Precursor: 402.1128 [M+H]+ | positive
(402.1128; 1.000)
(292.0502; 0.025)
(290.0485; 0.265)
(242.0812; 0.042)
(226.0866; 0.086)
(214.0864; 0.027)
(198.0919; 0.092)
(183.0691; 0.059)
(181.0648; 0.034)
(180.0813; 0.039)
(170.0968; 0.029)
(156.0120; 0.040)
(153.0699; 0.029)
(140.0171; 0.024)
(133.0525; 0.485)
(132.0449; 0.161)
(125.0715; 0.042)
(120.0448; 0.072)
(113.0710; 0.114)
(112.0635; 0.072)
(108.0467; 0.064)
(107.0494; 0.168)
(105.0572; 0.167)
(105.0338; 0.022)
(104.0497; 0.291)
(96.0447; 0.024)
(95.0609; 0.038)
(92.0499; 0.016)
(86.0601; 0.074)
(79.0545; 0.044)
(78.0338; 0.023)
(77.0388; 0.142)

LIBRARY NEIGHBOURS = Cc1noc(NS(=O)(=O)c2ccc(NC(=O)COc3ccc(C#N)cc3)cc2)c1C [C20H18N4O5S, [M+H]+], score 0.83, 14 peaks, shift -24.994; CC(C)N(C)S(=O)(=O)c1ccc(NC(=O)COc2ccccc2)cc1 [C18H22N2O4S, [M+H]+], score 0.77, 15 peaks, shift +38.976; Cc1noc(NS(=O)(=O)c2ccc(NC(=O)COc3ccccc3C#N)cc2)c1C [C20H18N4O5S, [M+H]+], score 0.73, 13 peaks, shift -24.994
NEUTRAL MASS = 401.1045
FORMULA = C19H19N3O5S
SMILES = Cc1noc(NS(=O)(=O)c2ccc(NC(=O)COc3ccccc3)cc2)c1C
INSTRUMENT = Bruker timsTOF Pro 2
COLLISION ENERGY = 20/40/60 eV combined
CCS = 191.6
